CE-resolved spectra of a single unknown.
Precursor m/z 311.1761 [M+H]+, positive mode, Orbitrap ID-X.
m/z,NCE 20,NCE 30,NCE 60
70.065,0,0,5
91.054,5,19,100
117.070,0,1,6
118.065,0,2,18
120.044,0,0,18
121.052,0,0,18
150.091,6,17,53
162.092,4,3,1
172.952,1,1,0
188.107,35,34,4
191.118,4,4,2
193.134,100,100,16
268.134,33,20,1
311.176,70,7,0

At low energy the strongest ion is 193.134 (C11H17N2O+), but at high energy 91.054 (C7H7+) outgrows it.
fragments: 268.134 C17H18NO2+, 193.134 C11H17N2O+, 188.107 C12H14NO+, 150.091 C9H12NO+, 121.052 C7H7NO+, 120.044 C7H6NO+, 118.065 C8H8N+, 91.054 C7H7+
formula: C19H22N2O2
smiles: COc1ccccc1N1CCN(C(=O)Cc2ccccc2)CC1
name: PTGR2-IN-1
